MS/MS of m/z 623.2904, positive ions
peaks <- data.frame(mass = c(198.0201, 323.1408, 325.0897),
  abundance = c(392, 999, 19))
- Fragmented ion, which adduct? [2M+Na]+
- Which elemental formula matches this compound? C14H24N2O3S
- Annotate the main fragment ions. 198.0201 C6H9NNaO3S+
- Structure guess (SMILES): O=C(NCC1CCCS1(=O)=O)N1CCCC1C1CCC1
- Identified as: 2-cyclobutyl-N-[(1,1-dioxo-1lambda6-thiolan-2-yl)methyl]pyrrolidine-1-carboxamide
- Instrument: Bruker timsTOF Pro 2
- Energy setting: 60 eV
- CCS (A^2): 240.6
